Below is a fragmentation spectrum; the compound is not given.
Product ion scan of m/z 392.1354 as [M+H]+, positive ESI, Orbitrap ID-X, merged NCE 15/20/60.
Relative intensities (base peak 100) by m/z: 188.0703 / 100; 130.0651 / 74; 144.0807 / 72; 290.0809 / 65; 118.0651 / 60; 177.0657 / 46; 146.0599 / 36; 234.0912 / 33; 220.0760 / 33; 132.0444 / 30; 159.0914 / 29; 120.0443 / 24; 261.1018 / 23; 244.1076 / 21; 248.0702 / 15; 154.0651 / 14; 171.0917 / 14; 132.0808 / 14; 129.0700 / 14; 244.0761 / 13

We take [M+H]+, so the intact neutral weighs 392.1354 - 1.0073 = 391.1281 Da.
62 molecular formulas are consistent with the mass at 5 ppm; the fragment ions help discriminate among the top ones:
C11H19FN9O4P -0.1 ppm, 100%
C20H17N5O4 +0.2 ppm, 100%
C14H18N9O3P +2.8 ppm, 100%
Coverage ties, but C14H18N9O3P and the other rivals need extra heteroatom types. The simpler C20H17N5O4 is right (+0.2 ppm; RDBE 15).
Here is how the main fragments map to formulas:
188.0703 C11H10NO2+, loss of C9H8N4O2
171.0917 C11H11N2+, loss of C9H7N3O4
159.0914 C10H11N2+, loss of C10H7N3O4; tryptophan immonium
154.0651 C11H8N+, loss of C9H10N4O4
144.0807 C10H10N+, loss of C10H8N4O4
132.0808 C9H10N+, loss of C11H8N4O4
130.0651 C9H8N+, loss of C11H10N4O4; indolylmethyl (quinolinium)
129.0700 C10H9+, loss of C10H9N5O4
118.0651 C8H8N+, loss of C12H10N4O4
Correct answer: O=C(Cn1nnc2ccccc2c1=O)NC(Cc1c[nH]c2ccccc12)C(=O)O with formula C20H17N5O4
